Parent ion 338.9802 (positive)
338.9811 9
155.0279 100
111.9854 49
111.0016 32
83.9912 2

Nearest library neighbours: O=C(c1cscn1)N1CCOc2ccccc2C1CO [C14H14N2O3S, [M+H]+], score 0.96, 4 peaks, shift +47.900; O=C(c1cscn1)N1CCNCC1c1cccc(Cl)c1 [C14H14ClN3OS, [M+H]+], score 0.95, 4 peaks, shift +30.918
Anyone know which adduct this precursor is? [M+H]+
Molecular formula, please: C13H11BrN2O2S
Can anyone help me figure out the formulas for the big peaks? 155.0279 C6H7N2OS+; 111.9854 C4H2NOS+; 111.0016 C4H3N2S+
Assigned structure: O=C(c1cscn1)N1CCOc2ccc(Br)cc2C1
Instrument: Bruker timsTOF Pro 2
CE: 20/40/60 eV combined
Collision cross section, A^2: 228.1
